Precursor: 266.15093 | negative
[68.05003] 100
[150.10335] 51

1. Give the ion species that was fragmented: [M-H]-
2. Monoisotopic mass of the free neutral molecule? 267.1583
3. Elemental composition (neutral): C13H21N3O3
4. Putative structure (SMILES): CCN(CCO)c1cc(C(C)(C)C)nc(C(=O)O)n1
5. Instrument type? Orbitrap ID-X
6. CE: NCE 60%
